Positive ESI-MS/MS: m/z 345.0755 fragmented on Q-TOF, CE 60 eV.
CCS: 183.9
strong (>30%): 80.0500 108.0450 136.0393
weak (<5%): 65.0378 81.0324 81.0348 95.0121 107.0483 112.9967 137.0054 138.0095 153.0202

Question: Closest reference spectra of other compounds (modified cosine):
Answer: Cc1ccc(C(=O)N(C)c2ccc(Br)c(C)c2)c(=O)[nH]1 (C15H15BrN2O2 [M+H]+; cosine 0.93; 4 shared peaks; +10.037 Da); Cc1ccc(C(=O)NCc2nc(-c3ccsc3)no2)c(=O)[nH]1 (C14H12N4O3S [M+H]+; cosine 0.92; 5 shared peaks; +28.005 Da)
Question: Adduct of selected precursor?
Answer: [M+H]+
Question: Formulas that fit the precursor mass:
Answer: C12H22FO4PS2 (+0.3 ppm), C13H14ClFN4O4 (-1.6 ppm), C16H13ClN4O3 (+1.8 ppm), C15H10F2N6S (+7.7 ppm), C10H12N6O8 (-10.0 ppm); 119 CHNOPSFCl formulas within 10 ppm
Question: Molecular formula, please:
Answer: C16H13ClN4O3
Question: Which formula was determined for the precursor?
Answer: C16H14ClN4O3+
Question: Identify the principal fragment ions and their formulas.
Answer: 136.0393 C7H6NO2+, 108.0450 C6H6NO+, 80.0500 C5H6N+
Question: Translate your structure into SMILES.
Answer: Cc1ccc(C(=O)NCc2nc(-c3ccc(Cl)cc3)no2)c(=O)[nH]1
Question: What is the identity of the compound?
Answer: N-{[3-(4-chlorophenyl)-1,2,4-oxadiazol-5-yl]methyl}-6-methyl-2-oxo-1,2-dihydropyridine-3-carboxamide
